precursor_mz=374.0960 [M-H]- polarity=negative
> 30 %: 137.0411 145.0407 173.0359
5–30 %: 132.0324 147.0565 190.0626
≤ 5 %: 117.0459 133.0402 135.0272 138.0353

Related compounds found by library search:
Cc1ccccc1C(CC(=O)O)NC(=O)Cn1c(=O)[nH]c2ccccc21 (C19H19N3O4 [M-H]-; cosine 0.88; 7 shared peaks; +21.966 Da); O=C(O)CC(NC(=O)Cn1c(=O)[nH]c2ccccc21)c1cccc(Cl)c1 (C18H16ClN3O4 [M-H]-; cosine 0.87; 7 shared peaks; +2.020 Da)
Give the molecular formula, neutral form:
C18H15F2N3O4
Label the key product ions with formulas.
190.0626 C9H8N3O2-, 173.0359 C9H5N2O2-, 147.0565 C8H7N2O-, 145.0407 C8H5N2O-, 137.0411 C8H6FO-
Groups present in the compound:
carboxylic acid; amide; benzene ring; imidazole; aryl fluoride
Name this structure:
3-(2,4-difluorophenyl)-3-[2-(2-oxo-2,3-dihydro-1H-1,3-benzodiazol-1-yl)acetamido]propanoic acid
Best-matching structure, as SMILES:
O=C(O)CC(NC(=O)Cn1c(=O)[nH]c2ccccc21)c1ccc(F)cc1F
Which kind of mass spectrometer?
Bruker timsTOF Pro 2
Which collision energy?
40 eV
Collision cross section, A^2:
180.9
